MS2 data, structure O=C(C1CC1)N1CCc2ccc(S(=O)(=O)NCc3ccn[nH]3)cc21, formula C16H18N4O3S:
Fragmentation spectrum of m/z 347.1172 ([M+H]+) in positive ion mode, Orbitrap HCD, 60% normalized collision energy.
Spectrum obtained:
54.0336: 0.028 "C3H4N+"
69.0332: 0.153 "C4H5O+"
81.0444: 1.000 "C4H5N2+"
99.0550: 0.112
118.0648: 0.242 "C8H8N+"
136.0754: 0.113
171.0915: 0.039
186.0911: 0.059 "C12H12NO+"
197.0947: 0.021
198.1023: 0.050
204.1018: 0.099
